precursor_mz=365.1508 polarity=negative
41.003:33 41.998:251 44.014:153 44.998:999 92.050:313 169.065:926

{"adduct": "[M+HCOO]-", "neutral_mass": "320.1525", "candidate_formulas": "C20H20N2O2 (+0.4 ppm), C13H25F4O2P (-0.7 ppm), C12H24N4O4S (+2.4 ppm), C17H21FN2O3 (-3.2 ppm); 18 CHNOPSFCl formulas within 5 ppm", "formula": "C20H20N2O2", "smiles": "O=C(NCCC(O)c1cccc2ccccc12)Nc1ccccc1", "instrument": "Orbitrap ID-X", "collision_energy": "NCE 60"}
